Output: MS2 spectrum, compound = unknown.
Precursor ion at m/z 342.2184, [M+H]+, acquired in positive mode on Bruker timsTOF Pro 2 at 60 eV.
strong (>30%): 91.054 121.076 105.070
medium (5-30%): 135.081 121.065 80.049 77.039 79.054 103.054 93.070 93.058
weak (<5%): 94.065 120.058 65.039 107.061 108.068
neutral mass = 341.2103
precursor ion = C20H28N3O2+
fragments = 121.076 C7H9N2+; 121.065 C8H9O+; 105.070 C8H9+; 91.054 C7H7+; 80.049 C5H6N+
diagnostic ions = 91.054 = benzyl/tropylium, 77.039 = phenyl
formula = C20H27N3O2
rdbe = 9
groups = methoxy; urea; benzene ring; pyridine
smiles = C(=O)(NC(c1ccccc1OC)C(C)(C)C)N(C)Cc1ccncc1
